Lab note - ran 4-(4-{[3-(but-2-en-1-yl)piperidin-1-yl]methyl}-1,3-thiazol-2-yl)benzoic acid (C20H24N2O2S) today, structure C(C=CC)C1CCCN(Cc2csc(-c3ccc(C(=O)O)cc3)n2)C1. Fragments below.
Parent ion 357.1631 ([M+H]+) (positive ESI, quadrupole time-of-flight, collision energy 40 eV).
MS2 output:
DOMINANT [30-100%] | 218.028 [C11H8NO2S+]
INTERMEDIATE [5-30%] | 148.040
MINOR [0-5%] | 70.995; 138.128 [C9H16N+]; 357.164 [C20H25N2O2S+]
CCS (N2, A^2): 193.1
